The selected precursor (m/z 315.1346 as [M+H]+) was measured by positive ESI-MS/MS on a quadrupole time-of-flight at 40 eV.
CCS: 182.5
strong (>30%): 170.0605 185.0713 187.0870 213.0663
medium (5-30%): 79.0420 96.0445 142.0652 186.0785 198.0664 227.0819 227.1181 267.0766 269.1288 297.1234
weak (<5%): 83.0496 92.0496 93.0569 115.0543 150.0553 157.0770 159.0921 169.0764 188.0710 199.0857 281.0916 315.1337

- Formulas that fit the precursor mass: C17H18N2O4 (+2.1 ppm), C8H17F3N8S (+7.7 ppm), C16H21F2O2P (+8.3 ppm); 48 CHNOPSFCl formulas within 10 ppm
- Assigned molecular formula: C17H18N2O4
- Parent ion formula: C17H19N2O4+
- The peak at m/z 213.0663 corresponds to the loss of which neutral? C5H10O2
- Structural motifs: carboxylic acid, amide, benzene ring, pyridine
- SMILES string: CC(C)(CC(=O)Nc1cccc(Oc2ccncc2)c1)C(=O)O
